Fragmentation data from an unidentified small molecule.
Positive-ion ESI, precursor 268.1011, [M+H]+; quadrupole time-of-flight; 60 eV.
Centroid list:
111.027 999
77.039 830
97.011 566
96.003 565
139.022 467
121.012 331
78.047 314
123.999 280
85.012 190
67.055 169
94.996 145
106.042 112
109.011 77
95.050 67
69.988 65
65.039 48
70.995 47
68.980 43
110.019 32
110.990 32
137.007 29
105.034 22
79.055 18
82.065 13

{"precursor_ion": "C13H18NO3S+", "formula": "C13H17NO3S", "rdbe": "6", "groups": "carboxylic acid; amide; piperidine; thiophene", "name": "1-(3-ethylthiophene-2-carbonyl)piperidine-4-carboxylic acid", "smiles": "CCc1ccsc1C(=O)N1CCC(C(=O)O)CC1"}
